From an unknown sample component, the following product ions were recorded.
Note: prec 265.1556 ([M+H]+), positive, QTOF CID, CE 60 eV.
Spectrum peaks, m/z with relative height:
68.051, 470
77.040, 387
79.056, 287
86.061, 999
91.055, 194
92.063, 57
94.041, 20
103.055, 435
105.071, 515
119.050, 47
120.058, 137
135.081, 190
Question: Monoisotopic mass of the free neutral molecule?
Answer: 264.1474
Question: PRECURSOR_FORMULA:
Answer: C14H21N2O3+
Question: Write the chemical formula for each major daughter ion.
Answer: 135.081 C9H11O+; 105.071 C8H9+; 103.055 C8H7+; 91.055 C7H7+; 86.061 C4H8NO+; 79.056 C6H7+; 77.040 C6H5+; 68.051 C4H6N+
Question: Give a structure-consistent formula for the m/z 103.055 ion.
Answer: C8H7+
Question: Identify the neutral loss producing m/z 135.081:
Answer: C5H10N2O2
Question: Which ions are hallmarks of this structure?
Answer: 91.055 = benzyl/tropylium; 77.040 = phenyl
Question: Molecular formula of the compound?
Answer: C14H20N2O3
Question: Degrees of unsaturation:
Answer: 6
Question: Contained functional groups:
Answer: amide, alcohol, methoxy, secondary amine, benzene ring, pyrrolidine
Question: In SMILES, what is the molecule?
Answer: COc1cccc(CCNC(=O)C2CC(O)CN2)c1
Question: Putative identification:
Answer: 4-hydroxy-N-[2-(3-methoxyphenyl)ethyl]pyrrolidine-2-carboxamide
